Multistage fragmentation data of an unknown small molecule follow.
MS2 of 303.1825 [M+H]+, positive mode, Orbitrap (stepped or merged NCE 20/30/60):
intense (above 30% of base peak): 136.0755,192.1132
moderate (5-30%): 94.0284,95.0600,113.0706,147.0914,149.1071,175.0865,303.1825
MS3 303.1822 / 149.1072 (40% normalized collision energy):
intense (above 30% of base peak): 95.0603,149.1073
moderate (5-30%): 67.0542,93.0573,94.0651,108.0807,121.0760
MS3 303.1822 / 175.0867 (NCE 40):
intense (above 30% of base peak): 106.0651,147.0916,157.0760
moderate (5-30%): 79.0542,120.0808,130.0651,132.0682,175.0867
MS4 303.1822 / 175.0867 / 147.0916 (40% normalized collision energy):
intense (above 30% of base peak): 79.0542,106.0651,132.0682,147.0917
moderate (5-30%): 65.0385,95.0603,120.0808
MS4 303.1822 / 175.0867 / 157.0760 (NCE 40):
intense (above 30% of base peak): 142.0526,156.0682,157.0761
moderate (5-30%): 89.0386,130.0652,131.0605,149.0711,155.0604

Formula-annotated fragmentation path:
C16H23N4O2+, minus C7H10N2O2 gives C9H13N2+
C16H23N4O2+, minus C6H12N2O gives C10H11N2O+, minus CO gives C9H11N2+
C16H23N4O2+, minus C6H12N2O gives C10H11N2O+, minus H2O gives C10H9N2+
formula	C16H22N4O2
smiles	Cc1cc(C2CCCN(C(=O)NCCc3ccco3)C2)n[nH]1
